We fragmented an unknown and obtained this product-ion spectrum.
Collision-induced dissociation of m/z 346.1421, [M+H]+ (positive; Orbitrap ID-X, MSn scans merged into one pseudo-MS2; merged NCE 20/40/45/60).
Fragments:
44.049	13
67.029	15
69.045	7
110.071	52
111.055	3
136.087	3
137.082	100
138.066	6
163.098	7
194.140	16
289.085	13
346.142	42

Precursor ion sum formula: C17H21ClN5O+
Fragmentation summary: 194.140 C9H16N5+, 137.082 C6H9N4+, 110.071 C5H8N3+
Determine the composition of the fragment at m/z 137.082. C6H9N4+
Provide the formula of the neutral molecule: C17H20ClN5O
Structure, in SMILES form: CN1CCN(c2cc(NC(=O)Cc3ccc(Cl)cc3)ncn2)CC1
